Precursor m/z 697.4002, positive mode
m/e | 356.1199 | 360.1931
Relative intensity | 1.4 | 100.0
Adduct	[2M+Na]+
Formula	C22H27NO2
Instrument	Bruker timsTOF Pro 2
Collision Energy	60 eV
Ccs	273.4
